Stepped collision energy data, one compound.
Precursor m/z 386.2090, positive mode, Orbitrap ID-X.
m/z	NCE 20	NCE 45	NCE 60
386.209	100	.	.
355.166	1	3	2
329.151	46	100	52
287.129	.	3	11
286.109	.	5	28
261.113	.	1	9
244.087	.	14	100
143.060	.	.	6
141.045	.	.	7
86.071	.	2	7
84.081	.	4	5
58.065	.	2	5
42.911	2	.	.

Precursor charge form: [M+H]+. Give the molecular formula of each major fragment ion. 329.151 C19H17N6+; 286.109 C17H12N5+. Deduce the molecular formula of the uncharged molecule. C22H23N7. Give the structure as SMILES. CN1CCN(c2nc(Nc3ccccc3)c3cnn(-c4ccccc4)c3n2)CC1. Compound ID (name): 6-(4-methylpiperazin-1-yl)-N,1-diphenyl-1H-pyrazolo[3,4-d]pyrimidin-4-amine.
